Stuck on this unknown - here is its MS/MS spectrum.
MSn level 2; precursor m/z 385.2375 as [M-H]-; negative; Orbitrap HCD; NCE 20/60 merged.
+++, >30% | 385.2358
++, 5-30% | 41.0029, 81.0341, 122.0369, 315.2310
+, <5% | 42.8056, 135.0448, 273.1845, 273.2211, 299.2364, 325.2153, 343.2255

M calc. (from [M-H]-): 385.2375 + 1.0073 = 386.2448 Da
20 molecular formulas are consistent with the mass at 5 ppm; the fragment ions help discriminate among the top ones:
C18H35N4O3P +0.3 ppm, 96%
C17H31FN6O3 +1.6 ppm, 96%
C24H34O4 -2.4 ppm, 96%
Tie-break: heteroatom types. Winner C24H34O4 (-2.4 ppm, RDBE 8); runner-up C18H35N4O3P needs more element kinds.
Taking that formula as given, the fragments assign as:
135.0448 C8H7O2-, loss of C16H26O2
122.0369 C7H6O2-, loss of C17H27O2
81.0341 C5H5O-, loss of C19H28O3
What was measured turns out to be Oc1cc(O)cc(CCCCCCCCCCCCc2cc(O)cc(O)c2)c1, i.e. C24H34O4.
Can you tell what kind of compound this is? Benzenediols
